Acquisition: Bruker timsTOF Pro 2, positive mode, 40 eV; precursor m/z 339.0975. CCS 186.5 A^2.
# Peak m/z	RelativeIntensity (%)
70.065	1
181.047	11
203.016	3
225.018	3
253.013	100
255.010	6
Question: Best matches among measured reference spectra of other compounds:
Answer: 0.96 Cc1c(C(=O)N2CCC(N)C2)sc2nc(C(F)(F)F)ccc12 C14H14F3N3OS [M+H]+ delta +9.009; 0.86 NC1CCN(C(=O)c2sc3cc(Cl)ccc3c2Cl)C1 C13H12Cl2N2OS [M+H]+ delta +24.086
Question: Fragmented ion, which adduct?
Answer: [M+H]+
Question: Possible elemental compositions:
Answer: C16H16F2N2O2S (+0.5 ppm), C21H13F3O (-4.8 ppm), C9H19N6O4PS (-7.1 ppm), C12H12F2N8S (+8.4 ppm), C11H14ClF3N6O (+9.6 ppm); 97 CHNOPSFCl formulas within 10 ppm
Question: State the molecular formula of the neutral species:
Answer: C16H16F2N2O2S
Question: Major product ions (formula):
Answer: 253.013 C12H7F2O2S+, 225.018 C11H7F2OS+, 203.016 C11H7O2S+
Question: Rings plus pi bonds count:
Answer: 9
Question: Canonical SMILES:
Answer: O=C(NC1CCNC1)c1ccc(-c2ccc(OC(F)F)cc2)s1
